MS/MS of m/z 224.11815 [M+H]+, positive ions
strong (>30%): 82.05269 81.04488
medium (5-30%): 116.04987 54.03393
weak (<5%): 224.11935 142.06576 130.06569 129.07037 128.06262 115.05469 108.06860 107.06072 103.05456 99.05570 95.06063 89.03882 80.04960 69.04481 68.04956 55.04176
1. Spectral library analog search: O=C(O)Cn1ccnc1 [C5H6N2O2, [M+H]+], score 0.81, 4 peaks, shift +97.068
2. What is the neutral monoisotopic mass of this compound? 223.1109
3. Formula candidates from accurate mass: C14H13N3 (-0.3 ppm), C6H17N5O2S (+2.6 ppm)
4. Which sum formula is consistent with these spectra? C14H13N3
5. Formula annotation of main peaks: 116.04987 C8H6N+; 95.06063 C5H7N2+; 82.05269 C4H6N2+; 81.04488 C4H5N2+
6. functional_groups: nitrile; benzene ring; imidazole
7. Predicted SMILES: N#Cc1ccc(C2CCCc3cncn32)cc1
8. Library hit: Fadrozole
9. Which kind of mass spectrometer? Orbitrap ID-X
10. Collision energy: NCE 60%
